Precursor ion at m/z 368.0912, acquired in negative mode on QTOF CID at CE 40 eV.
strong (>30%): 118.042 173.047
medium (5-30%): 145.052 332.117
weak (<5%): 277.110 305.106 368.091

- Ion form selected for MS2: [M-H]-
- Assigned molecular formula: C18H16ClN5O2
- Propose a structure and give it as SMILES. O=C(NCc1nc2cccnc2[nH]1)c1cc(N2CCCC2=O)ccc1Cl
